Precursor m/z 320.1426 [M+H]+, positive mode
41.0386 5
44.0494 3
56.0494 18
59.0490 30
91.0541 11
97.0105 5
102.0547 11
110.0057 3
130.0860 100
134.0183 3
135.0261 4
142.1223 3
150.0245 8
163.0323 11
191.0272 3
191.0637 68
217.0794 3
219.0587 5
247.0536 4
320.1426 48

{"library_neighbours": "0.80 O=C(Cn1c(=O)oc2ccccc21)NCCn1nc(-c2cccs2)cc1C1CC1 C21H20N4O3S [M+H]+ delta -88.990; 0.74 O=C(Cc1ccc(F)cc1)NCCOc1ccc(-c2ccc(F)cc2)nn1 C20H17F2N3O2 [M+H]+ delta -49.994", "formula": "C16H21N3O2S", "groups": "amide, thiophene, pyrazole", "smiles": "CCOCC(=O)NCCn1nc(-c2cccs2)cc1C1CC1", "instrument": "Orbitrap ID-X, MSn scans merged into one pseudo-MS2", "collision_energy": "NCE 20/30/40/60 merged"}
